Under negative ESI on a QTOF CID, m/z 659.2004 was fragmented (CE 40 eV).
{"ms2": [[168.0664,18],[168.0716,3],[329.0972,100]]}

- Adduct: [2M-H]-
- Suggest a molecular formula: C17H18N2O3S
- Report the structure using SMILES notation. c1cccc(-c2cc(C(=O)NC3CCCCC3C(=O)O)sn2)c1
